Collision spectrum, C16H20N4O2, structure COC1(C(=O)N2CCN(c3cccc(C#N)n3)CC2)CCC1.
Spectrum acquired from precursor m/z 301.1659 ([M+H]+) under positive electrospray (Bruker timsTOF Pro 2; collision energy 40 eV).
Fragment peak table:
85.0653(100.0), 172.0880(49.4), 146.0719(19.4), 103.0297(12.3), 130.0410(7.9), 170.0719(6.1), 158.0718(4.8), 157.0639(4.3), 144.0566(3.9), 124.0756(2.9), 171.0693(2.9)
